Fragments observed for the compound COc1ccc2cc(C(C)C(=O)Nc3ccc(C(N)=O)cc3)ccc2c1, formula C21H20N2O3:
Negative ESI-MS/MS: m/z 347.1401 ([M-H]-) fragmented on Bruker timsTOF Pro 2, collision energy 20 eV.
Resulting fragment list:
mz_array <- c(161.035, 169.065, 170.074, 185.097, 347.141)
intensity_array <- c(883, 23, 456, 228, 999)
assignment <- c("C8H5N2O2-", "C12H9O-", "C12H10O-", "C13H13O-", "C21H19N2O3-")
